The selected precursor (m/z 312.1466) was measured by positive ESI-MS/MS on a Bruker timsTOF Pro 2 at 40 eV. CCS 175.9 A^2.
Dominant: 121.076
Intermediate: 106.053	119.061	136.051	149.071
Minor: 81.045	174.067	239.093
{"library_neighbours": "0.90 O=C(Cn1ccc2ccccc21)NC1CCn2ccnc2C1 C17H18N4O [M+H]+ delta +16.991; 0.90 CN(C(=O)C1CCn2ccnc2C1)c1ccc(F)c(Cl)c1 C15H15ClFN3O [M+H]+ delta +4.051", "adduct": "[M+H]+", "neutral_mass": "311.1382", "candidate_formulas": "C16H17N5O2 (+3.5 ppm), C10H19F2N5O4 (-3.8 ppm), C13H21ClF3N3 (+5.5 ppm); 28 CHNOPSFCl formulas within 10 ppm", "formula": "C16H17N5O2", "fragments": "136.051 C6H6N3O+; 121.076 C7H9N2+; 119.061 C7H7N2+; 106.053 C6H6N2+", "smiles": "CCOc1ncccc1-c1noc(C2CCCc3nccn32)n1"}
